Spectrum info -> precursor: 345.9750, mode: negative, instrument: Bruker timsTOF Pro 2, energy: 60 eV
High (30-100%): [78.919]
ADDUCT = [M-H]-
FORMULA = C12H14BrNO4S
SMILES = CC1CCN(S(=O)(=O)c2ccccc2Br)C1C(=O)O
